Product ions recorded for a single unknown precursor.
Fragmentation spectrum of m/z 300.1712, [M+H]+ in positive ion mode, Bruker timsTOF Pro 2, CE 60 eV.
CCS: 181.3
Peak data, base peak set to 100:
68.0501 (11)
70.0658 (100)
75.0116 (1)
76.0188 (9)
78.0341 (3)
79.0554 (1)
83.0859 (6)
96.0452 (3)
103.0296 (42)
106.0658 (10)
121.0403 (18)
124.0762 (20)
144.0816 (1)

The [M+H]+ assignment implies a neutral mass of 300.1712 - 1.0073 = 299.1639 Da.
Even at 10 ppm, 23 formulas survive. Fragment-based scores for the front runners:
C10H21N9S -0.5 ppm, 81%
C17H21N3O2 +1.8 ppm, 99%
C10H18FN9O +7.0 ppm, 99%
Rather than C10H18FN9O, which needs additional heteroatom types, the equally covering C17H21N3O2 is selected (+1.8 ppm, RDBE 9).
Product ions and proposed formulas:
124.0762 C7H10NO+, loss of C10H12N2O
121.0403 C6H5N2O+, loss of C11H17NO
103.0296 C6H3N2+, loss of C11H19NO2
70.0658 C4H8N+, loss of C13H14N2O2; pyrrolinium (proline/pyrrolidine immonium)
68.0501 C4H6N+, loss of C13H16N2O2
Substructure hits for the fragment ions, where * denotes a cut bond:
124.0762 *N(*)C(=O)C1CC(C)(C)C1
121.0403 *Oc1ccc(C#N)cn1
103.0296 *c1ccc(C#N)cn1
70.0658 *C1CCN(*)C1
Our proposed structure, CC1(C)CC(C(=O)N2CCC(Oc3ccc(C#N)cn3)C2)C1, matches the formula C17H21N3O2.
